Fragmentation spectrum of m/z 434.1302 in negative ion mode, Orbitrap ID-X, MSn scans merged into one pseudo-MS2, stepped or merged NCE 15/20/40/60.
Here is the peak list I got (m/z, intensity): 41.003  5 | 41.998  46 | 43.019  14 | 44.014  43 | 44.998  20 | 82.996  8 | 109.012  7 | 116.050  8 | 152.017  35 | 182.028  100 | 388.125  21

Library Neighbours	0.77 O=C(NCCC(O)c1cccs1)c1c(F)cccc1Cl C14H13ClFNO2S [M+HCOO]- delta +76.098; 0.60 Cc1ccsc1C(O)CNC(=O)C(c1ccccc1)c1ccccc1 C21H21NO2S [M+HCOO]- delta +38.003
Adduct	[M+HCOO]-
Neutral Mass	389.1322
Candidate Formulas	C18H20FN5O2S (-0.5 ppm), C21H25ClNO2P (+2.2 ppm), C16H27Cl2F2NO3 (-4.1 ppm); 53 CHNOPSFCl formulas within 5 ppm
Formula	C18H20FN5O2S
Fragments	388.125 C18H19FN5O2S-, 182.028 C8H8NO2S-, 152.017 C7H6NOS-, 109.012 C6H5S-, 82.996 C4H3S-, 44.014 CH2NO-, 43.019 C2H3O-, 41.998 CNO-
Smiles	Cc1c(NC(=O)NC(CCO)c2cccs2)nnn1Cc1ccccc1F
